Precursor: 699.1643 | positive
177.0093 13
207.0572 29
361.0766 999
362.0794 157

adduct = [2M+Na]+
formula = C14H18N4O2S2
smiles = n1c(C)csc1C1COCCN1C(=O)NCCc1cscn1
instrument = Bruker timsTOF Pro 2
collision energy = 40 eV
ccs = 253.7
